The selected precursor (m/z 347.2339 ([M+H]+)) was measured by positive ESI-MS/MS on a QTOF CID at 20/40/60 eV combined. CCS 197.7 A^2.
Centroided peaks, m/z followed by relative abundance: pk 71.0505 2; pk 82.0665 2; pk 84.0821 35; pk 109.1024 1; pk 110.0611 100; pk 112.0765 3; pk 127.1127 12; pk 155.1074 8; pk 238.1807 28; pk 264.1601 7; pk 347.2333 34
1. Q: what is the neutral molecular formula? C20H30N2O3
2. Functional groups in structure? amide, pyridine, piperidine
3. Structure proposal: Cc1cnccc1OC1CCN(C(=O)C2CCCOC2C(C)C)CC1
